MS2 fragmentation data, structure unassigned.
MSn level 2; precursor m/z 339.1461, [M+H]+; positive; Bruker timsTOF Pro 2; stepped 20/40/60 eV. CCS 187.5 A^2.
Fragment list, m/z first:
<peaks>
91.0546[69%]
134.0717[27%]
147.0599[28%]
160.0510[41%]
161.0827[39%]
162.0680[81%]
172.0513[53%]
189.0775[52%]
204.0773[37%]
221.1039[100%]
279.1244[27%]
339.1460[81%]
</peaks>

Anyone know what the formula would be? C18H18N4O3. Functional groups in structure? methoxy, aniline nitrogen, carbamate, benzene ring. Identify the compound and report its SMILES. COC(=O)Nc1cccc(NCc2noc(Cc3ccccc3)n2)c1.
